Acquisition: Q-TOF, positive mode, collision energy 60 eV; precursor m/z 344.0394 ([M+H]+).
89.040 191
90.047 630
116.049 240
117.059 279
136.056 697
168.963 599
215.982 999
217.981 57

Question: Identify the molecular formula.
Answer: C13H15BrFN3O2
Question: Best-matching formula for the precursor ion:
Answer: C13H16BrFN3O2+
Question: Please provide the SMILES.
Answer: Cc1c(Br)ccc(NCC(=O)N2CCNC(=O)C2)c1F
